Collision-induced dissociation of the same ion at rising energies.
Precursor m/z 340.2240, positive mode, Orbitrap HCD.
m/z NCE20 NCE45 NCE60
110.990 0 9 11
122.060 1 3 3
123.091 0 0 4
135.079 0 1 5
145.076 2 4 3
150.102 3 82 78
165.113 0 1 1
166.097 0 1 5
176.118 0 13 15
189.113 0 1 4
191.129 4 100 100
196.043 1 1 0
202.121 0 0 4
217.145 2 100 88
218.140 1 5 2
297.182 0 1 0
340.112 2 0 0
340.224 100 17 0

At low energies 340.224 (C18H26N7+) dominates the spectrum; 191.129 (C10H15N4+) does so at high energies.
Which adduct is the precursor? [M+H]+. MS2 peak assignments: 217.145 C12H17N4+; 191.129 C10H15N4+; 176.118 C10H14N3+; 150.102 C8H12N3+. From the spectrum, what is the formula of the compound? C18H25N7. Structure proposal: CCc1cc(N2CCN(c3nccc(N4CCCC4)n3)CC2)ncn1.
